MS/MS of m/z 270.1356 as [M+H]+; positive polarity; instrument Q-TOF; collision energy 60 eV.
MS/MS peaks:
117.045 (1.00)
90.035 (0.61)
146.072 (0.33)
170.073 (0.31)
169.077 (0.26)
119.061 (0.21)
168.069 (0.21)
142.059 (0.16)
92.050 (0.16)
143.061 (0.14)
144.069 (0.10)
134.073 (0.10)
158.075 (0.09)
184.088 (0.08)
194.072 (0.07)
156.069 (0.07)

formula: C14H15N5O
smiles: c1(N2CCC(c3nc(C)no3)C2)nccc(C)c1C#N
